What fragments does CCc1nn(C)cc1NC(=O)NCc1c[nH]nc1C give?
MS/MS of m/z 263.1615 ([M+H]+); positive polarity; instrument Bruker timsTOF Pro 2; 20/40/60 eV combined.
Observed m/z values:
FAINT (≤ 5 %): [181.109 [C8H13N4O+] / 137.059 / 112.088 [C5H10N3+] / 109.077 [C6H9N2+] / 83.061 [C4H7N2+]]
MODERATE (5–30 %): [263.162 [C12H19N6O+] / 169.109 [C7H13N4O+] / 124.052 [C5H6N3O+] / 95.061 [C5H7N2+]]
INTENSE (> 30 %): [152.083 [C7H10N3O+]]
CCS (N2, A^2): 165.2
